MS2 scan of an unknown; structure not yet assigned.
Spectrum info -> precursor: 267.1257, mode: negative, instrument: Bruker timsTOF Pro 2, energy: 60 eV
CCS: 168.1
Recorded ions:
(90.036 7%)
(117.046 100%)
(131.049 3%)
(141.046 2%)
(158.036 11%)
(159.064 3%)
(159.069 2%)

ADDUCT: [M-H]-
NEUTRAL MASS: 268.1324
PRECURSOR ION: C15H15N4O-
FRAGMENTS: 131.049 C9H7O-; 90.036 C6H4N-
FORMULA: C15H16N4O
GROUPS: amide; benzene ring
SMILES: O=C(Nc1ccc(-n2cncn2)cc1)C1CC=CCC1
